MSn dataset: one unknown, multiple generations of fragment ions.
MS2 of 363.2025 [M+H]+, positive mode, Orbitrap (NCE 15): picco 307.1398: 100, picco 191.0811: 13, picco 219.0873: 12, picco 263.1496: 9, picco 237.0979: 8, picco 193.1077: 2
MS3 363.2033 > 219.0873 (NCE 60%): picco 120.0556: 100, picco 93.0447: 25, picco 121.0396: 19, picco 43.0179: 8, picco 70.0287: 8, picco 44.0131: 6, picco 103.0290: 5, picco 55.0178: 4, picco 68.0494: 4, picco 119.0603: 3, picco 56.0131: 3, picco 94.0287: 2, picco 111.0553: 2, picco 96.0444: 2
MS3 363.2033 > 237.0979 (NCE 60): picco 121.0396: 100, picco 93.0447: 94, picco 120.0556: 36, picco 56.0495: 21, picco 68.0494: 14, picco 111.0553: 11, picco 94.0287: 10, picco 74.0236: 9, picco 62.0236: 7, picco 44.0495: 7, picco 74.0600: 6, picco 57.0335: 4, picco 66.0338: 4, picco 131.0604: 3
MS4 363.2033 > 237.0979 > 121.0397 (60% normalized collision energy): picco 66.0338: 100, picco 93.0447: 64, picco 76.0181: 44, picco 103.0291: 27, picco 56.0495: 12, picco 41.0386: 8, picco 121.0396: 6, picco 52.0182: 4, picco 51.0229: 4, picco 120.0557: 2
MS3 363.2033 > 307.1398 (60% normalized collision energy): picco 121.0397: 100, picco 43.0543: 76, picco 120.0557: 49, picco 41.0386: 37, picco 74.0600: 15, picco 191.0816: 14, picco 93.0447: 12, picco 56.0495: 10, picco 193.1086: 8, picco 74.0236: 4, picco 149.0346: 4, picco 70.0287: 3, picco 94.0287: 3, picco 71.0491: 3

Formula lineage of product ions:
C18H27N4O4+ -(C8H16O2)-> C10H11N4O2+
C18H27N4O4+ -(C8H14O)-> C10H13N4O3+ -(C4H8N2O2)-> C6H5N2O+
C18H27N4O4+ -(C4H8)-> C14H19N4O4+
Elemental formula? C18H26N4O4. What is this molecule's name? tert-butyl 3-[2-(2-methylpropanamido)pyridine-3-amido]azetidine-1-carboxylate. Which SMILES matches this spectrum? CC(C)C(=O)Nc1ncccc1C(=O)NC1CN(C(=O)OC(C)(C)C)C1.
